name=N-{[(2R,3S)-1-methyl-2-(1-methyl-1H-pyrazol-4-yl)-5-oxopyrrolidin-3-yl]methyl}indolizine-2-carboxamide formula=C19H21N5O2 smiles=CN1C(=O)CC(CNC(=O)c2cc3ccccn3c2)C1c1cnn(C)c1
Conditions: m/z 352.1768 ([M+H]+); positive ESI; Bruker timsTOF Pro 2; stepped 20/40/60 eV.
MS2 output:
LESS ABUNDANT (5-30%): [110.0605, 121.0765, 133.0765, 161.0713]
ABUNDANT (above 30% of base peak): [116.0499, 144.0448, 180.1135, 192.1135]
